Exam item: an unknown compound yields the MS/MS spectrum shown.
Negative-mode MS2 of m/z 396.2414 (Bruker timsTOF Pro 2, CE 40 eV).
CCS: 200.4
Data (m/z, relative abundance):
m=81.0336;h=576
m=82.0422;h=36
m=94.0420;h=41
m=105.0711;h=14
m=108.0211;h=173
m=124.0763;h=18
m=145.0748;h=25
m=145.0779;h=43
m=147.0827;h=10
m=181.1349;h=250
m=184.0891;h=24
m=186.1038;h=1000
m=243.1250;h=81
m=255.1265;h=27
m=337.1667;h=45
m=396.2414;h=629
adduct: [M-H]-
neutral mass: 397.2478
fragments: 337.1667 C19H21N4O2-; 243.1250 C13H15N4O-; 186.1038 C11H12N3-; 181.1349 C10H17N2O-; 145.0779 C9H9N2-; 108.0211 C4H2N3O-; 94.0420 C4H4N3-; 81.0336 C5H5O-
formula: C22H31N5O2
rdbe: 10
smiles: Cc1cccc(Cn2[nH]ccc2=NC(=O)CN2CCC(C(=O)NC(C)C)CC2)c1
